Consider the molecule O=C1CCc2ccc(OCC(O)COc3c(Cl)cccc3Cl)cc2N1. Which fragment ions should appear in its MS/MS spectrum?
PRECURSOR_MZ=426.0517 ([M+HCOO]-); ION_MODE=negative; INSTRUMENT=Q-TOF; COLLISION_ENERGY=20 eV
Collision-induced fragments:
380.046: 999 C18H16Cl2NO4-
160.956: 869 C6H3Cl2O-
218.086: 46
337.016: 20
Ion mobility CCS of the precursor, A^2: 192.0
